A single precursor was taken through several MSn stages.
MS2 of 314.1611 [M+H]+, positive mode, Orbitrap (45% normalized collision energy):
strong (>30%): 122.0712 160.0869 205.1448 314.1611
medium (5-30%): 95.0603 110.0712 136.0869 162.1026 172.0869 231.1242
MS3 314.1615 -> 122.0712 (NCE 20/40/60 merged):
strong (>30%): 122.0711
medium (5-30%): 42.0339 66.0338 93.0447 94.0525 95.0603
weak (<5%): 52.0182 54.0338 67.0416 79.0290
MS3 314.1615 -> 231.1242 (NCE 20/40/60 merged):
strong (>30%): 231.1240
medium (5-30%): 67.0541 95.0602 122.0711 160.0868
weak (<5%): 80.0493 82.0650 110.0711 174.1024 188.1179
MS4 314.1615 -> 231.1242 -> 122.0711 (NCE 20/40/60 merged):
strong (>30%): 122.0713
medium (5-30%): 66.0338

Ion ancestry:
C16H20N5O2+ -(C10H12N2O2)-> C6H8N3+
C16H20N5O2+ -(C4H5NO)-> C12H15N4O+ -(C6H7NO)-> C6H8N3+
Formula	C16H19N5O2
Smiles	Cc1ccc(N2CC3CN(C(=O)c4cc(C)on4)CC3C2)nn1
